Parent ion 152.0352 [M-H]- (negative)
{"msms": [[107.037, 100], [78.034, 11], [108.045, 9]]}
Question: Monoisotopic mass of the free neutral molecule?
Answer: 153.0426
Question: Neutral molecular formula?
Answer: C7H7NO3
Question: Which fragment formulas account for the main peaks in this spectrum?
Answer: 108.045 C6H6NO-; 107.037 C6H5NO-; 78.034 C5H4N-
Question: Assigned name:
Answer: 5-Aminosalicylic acid
Question: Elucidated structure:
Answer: Nc1ccc(O)c(C(=O)O)c1
Question: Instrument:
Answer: Orbitrap ID-X
Question: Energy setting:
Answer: NCE 60
